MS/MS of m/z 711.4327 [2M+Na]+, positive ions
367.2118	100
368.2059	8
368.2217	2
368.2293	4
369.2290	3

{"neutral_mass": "344.2212", "formula": "C19H28N4O2", "instrument": "Bruker timsTOF Pro 2", "collision_energy": "60 eV", "ccs": "273.5"}
